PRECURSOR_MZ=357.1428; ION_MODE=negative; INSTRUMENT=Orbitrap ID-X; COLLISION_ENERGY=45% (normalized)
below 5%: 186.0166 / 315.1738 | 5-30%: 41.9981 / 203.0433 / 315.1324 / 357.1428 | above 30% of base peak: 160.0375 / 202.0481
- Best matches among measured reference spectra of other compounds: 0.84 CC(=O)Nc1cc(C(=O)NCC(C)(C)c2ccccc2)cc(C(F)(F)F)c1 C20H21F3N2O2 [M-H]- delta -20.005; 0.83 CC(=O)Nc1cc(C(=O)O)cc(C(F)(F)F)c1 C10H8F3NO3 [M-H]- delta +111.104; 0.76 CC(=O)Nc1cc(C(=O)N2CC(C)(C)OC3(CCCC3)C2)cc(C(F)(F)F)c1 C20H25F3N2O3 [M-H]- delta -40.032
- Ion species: [M-H]-
- Possible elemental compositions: C11H23FN4O8 (+0.2 ppm), C17H21F3N2O3 (-1.0 ppm), C14H28ClFN2O3S (+2.1 ppm), C25H23Cl (+3.5 ppm), C17H24ClF5 (+3.9 ppm); 39 CHNOPSFCl formulas within 5 ppm
- Which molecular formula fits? C17H21F3N2O3
- Interpreted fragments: 315.1324 C15H18F3N2O2-; 203.0433 C8H6F3N2O-; 202.0481 C9H7F3NO-; 160.0375 C7H5F3N-; 41.9981 CNO-
- Groups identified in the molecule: amide; alcohol; benzene ring; trifluoromethyl
- Canonical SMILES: CC(=O)Nc1cc(C(=O)NC2CCC(CO)CC2)cc(C(F)(F)F)c1
